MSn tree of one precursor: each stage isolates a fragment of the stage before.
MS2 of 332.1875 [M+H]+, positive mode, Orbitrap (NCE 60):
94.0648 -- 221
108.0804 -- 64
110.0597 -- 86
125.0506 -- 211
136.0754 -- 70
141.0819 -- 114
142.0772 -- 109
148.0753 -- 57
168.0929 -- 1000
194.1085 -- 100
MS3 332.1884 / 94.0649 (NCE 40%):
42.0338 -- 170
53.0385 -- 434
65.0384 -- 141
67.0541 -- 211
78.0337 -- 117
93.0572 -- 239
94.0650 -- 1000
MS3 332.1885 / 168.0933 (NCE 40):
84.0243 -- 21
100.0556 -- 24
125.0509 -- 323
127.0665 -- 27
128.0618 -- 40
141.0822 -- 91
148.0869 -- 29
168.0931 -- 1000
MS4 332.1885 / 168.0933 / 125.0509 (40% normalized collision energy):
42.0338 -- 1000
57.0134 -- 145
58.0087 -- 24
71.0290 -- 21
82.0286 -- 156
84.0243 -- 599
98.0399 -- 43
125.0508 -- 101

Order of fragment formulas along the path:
C17H23FN5O+, minus C11H15FN4O gives C6H8N+
C17H23FN5O+, minus C9H12N2O gives C8H11FN3+, minus C2H5N gives C6H6FN2+
Formula: C17H22FN5O
Smiles: n1c(C)nc(N2CCN(Cc3ccn(C)c(=O)c3)CC2)c(F)c1C
Name: 4-{[4-(5-fluoro-2,6-dimethylpyrimidin-4-yl)piperazin-1-yl]methyl}-1-methyl-1,2-dihydropyridin-2-one
